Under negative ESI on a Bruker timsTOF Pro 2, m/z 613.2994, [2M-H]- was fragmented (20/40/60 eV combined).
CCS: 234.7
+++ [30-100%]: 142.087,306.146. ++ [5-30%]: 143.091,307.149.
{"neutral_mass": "307.1532", "formula": "C15H21N3O4", "rdbe": "7", "smiles": "O=C(O)CC1CCCN(C(=O)NCc2cc(C3CC3)no2)C1"}
